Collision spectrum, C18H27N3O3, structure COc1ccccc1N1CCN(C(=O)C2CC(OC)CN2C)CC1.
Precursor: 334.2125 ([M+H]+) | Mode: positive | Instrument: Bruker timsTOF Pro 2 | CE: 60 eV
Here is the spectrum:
82.0653 100 C5H8N+
114.0917 12 C6H12NO+
67.0420 8 C4H5N+
80.0498 3 C5H6N+
CCS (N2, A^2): 183.9
